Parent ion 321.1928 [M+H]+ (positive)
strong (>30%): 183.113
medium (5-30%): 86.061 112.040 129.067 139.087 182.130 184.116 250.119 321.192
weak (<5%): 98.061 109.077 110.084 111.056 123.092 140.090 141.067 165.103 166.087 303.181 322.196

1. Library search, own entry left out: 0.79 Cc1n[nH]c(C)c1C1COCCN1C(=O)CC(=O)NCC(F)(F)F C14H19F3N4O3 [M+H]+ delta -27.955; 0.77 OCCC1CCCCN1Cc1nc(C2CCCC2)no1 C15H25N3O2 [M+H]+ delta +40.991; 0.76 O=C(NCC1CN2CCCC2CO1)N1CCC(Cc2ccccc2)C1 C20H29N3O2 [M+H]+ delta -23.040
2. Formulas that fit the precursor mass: C16H24N4O3 (+2.1 ppm), C16H27ClF2N2 (+7.6 ppm), C13H28N4O3S (-8.4 ppm); 19 CHNOPSFCl formulas within 10 ppm
3. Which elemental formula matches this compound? C16H24N4O3
4. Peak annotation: 183.113 C9H15N2O2+, 139.087 C7H11N2O+, 112.040 C5H6NO2+
5. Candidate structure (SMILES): Cc1n[nH]c(C)c1C1COCCN1C(=O)CC(=O)NCC1CC1
6. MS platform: Bruker timsTOF Pro 2
7. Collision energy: stepped 20/40/60 eV
8. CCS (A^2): 174.0
